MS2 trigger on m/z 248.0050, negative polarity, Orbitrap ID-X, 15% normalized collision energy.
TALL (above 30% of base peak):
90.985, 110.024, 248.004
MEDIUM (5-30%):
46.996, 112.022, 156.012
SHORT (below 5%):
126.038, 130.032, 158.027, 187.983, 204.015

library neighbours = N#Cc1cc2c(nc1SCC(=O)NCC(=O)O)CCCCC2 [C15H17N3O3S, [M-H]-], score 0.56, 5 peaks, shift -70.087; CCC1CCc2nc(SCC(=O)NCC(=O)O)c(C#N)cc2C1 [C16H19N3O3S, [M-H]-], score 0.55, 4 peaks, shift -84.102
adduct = [M-H]-
neutral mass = 249.0129
candidate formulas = C7H7NO9 (+0.8 ppm), C8H11NO4S2 (-2.7 ppm), C6H11ClF2NO3P (-4.2 ppm); 15 CHNOPSFCl formulas within 5 ppm
formula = C8H11NO4S2
rdbe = 4
smiles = O=C(O)CSCC(=O)NC1CCSC1=O
name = Erdosteine
